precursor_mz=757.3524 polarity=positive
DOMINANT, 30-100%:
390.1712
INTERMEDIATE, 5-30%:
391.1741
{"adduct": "[2M+Na]+", "formula": "C20H22FN5O", "precursor_ion": "C40H44F2N10NaO2+", "instrument": "Bruker timsTOF Pro 2", "collision_energy": "20/40/60 eV combined", "ccs": "281.5"}
